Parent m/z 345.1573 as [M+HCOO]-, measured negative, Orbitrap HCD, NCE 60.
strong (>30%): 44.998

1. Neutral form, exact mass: 300.1586
2. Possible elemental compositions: C16H20N4O2 (+1.6 ppm), C10H26Cl2N6 (-1.7 ppm), C13H24ClF3N2 (+3.6 ppm); 13 CHNOPSFCl formulas within 5 ppm
3. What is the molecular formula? C16H20N4O2
4. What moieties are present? urea, benzene ring
5. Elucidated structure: Cc1noc(CCNC(=O)NC2CCCc3ccccc32)n1
